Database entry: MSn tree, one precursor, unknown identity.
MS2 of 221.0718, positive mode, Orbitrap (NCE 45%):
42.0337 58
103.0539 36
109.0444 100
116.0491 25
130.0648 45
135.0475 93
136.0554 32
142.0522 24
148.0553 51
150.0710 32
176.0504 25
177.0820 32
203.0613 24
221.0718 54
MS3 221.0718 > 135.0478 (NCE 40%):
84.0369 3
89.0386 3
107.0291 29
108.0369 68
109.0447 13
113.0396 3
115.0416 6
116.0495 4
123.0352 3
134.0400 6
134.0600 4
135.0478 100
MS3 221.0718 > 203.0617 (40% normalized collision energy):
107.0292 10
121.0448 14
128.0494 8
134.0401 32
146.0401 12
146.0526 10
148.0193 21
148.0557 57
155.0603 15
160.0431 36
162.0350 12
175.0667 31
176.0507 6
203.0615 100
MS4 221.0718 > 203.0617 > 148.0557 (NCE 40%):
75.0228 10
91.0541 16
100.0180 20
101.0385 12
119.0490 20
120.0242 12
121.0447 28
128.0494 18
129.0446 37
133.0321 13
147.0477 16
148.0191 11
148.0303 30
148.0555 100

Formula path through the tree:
C11H10FN2O2+ -(H2O)-> C11H8FN2O+ -(C2HNO)-> C9H7FN+
Adduct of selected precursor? [M+H]+. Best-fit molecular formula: C11H9FN2O2. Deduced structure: Cn1cc(-c2ccc(F)c(C(=O)O)c2)cn1. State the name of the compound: 2-fluoro-5-(1-methyl-1H-pyrazol-4-yl)benzoic acid.
